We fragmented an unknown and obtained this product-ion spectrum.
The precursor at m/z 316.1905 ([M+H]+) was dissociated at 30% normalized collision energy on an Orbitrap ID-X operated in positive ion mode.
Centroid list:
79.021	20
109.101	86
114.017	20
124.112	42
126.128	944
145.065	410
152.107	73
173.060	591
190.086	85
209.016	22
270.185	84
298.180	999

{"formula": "C19H25NO3", "smiles": "OC(=O)C(CC(=O)N1CC2CCCCC2C1)Cc1ccccc1", "name": "Mitiglinide"}
